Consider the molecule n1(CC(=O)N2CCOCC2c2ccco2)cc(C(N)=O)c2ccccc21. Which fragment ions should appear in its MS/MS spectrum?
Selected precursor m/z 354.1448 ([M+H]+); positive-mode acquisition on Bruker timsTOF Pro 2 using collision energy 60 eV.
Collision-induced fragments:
BEGIN PEAKS
130.066 1.000 = C9H8N+
128.050 0.096 = C9H6N+
173.071 0.094 = C10H9N2O+
103.055 0.074 = C8H7+
129.058 0.052 = C9H7N+
144.045 0.046 = C9H6NO+
77.039 0.032 = C6H5+
145.076 0.027 = C9H9N2+
END PEAKS
Ion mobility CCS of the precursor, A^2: 186.2
